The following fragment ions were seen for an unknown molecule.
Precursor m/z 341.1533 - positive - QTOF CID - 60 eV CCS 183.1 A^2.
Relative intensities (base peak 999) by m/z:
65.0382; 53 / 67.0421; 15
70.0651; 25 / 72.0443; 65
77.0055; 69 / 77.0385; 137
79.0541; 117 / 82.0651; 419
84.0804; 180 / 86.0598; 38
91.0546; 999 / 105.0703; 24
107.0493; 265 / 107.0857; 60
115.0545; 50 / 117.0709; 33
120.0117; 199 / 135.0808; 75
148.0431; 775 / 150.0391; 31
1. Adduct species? [M+H]+
2. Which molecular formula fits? C16H24N2O4S
3. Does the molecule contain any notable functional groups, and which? amide, sulfone, tertiary amine, benzene ring
4. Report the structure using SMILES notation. CCOc1ccccc1CNC(=O)CC1CS(=O)(=O)CCN1C
